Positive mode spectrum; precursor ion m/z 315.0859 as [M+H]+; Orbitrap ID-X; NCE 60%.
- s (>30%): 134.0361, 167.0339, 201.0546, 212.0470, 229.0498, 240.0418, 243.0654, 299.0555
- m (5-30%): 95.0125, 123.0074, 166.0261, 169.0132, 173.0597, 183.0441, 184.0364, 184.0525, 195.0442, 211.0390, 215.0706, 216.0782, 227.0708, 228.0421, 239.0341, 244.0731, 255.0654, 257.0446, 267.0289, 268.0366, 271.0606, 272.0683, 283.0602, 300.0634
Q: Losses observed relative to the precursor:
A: CH3 (a methyl radical) to 300.0634
Q: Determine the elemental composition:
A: C17H14O6
Q: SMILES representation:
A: COc1ccc(-c2coc3cc(O)c(OC)cc3c2=O)cc1O
Q: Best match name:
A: Odoratin
Q: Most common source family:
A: Fabaceae
